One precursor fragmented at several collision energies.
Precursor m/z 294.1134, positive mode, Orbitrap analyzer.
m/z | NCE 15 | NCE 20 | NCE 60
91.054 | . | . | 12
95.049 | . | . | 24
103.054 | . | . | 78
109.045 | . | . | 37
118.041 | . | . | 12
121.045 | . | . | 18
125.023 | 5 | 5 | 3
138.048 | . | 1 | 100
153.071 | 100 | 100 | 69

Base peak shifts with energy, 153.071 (C9H10FO+) first, then 138.048 (C8H7FO+) at the top of the ramp.
adduct: [M+H]+
fragments: 153.071 C9H10FO+, 138.048 C8H7FO+, 121.045 C8H6F+, 118.041 C8H6O+, 109.045 C7H6F+, 103.054 C8H7+, 91.054 C7H7+
formula: C15H16FNO4
name: 5-({[1-(3-fluoro-4-methoxyphenyl)ethyl]amino}methyl)furan-2-carboxylic acid
smiles: COc1ccc(C(C)NCc2ccc(C(=O)O)o2)cc1F
